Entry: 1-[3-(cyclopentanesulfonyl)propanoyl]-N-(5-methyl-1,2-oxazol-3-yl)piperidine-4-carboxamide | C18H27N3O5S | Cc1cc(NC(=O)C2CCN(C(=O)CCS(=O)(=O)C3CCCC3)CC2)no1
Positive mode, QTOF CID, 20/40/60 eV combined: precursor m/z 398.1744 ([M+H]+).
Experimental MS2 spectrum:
84.082: 141 [C5H10N+]
99.056: 95 [C4H7N2O+]
102.985: 142 [C3H3O2S+]
110.061: 26 [C6H8NO+]
112.077: 322 [C6H10NO+]
120.996: 192 [C3H5O3S+]
138.092: 204 [C8H12NO+]
166.087: 112 [C9H12NO2+]
186.059: 54 [C8H12NO2S+]
189.058: 41 [C8H13O3S+]
210.125: 171 [C10H16N3O2+]
236.104: 24 [C11H14N3O3+]
264.135: 229 [C13H18N3O3+]
272.132: 356 [C13H22NO3S+]
294.092: 56 [C13H16N3O3S+]
300.127: 391 [C14H22NO4S+]
312.102: 185 [C13H18N3O4S+]
398.175: 999 [C18H28N3O5S+]
Collision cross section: 188.4
